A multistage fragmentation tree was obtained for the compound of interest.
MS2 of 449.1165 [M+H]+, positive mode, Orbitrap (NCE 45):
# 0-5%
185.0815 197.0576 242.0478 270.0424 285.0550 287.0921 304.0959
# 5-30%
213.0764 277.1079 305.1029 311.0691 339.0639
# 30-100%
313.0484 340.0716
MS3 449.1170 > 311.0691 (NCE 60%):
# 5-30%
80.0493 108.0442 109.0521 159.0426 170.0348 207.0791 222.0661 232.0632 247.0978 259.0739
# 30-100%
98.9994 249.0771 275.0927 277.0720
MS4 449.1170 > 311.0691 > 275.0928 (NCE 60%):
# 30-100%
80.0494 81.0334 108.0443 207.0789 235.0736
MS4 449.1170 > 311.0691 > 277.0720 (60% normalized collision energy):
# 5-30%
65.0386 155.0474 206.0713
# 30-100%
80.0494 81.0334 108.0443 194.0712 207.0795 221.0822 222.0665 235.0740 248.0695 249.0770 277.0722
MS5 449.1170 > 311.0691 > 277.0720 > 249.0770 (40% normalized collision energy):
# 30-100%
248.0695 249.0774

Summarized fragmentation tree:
C24H19ClFN4O2+ -(C8H7FO)-> C16H12ClN4O+ -(ClH)-> C16H11N4O+
formula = C24H18ClFN4O2
class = Benzodiazines
smiles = C=CC(=O)Nc1ccc2ncnc(Nc3ccc(OCc4cccc(F)c4)c(Cl)c3)c2c1
name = Allitinib
